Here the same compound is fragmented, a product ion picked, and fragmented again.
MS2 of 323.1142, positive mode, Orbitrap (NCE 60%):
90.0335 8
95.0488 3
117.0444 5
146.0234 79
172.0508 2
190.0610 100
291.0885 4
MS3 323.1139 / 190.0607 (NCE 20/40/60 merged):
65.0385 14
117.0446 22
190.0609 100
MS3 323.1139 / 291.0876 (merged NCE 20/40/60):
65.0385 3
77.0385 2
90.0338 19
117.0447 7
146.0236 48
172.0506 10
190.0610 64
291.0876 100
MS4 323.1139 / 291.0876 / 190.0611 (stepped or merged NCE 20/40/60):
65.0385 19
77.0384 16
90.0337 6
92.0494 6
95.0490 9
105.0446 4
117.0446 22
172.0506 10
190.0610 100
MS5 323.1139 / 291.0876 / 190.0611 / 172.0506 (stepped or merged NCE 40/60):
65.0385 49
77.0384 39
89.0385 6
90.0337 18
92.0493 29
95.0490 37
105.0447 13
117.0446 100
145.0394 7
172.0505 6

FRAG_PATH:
C17H15N4O3+, minus CH4O gives C16H11N4O2+
1. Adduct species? [M+H]+
2. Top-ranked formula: C17H14N4O3
3. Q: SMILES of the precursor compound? COC(=O)c1ccccc1NC(=O)c1ncn(-c2ccccc2)n1
